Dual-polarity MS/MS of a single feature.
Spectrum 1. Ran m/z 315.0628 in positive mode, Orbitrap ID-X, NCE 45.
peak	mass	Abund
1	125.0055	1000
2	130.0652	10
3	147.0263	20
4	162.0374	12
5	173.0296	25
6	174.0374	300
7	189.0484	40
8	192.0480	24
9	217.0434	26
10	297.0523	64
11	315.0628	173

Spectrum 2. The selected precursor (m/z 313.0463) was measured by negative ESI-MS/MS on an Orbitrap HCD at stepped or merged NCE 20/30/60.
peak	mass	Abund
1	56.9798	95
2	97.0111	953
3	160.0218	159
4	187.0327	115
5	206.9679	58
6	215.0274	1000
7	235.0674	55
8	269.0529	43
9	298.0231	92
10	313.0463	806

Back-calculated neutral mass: 314.0555 from 315.0628 as [M+H]+, 314.0536 from 313.0463 as [M-H]-.
formula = C16H14N2OS2
fragments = from the [M-H]- precursor, 298.0231 C15H10N2OS2-; 215.0274 C11H7N2OS-; 187.0327 C10H7N2S-; 160.0218 C9H6NS-; 97.0111 C5H5S-
smiles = c1c(CNC(=O)c2ccc(C)s2)cncc1-c1cccs1
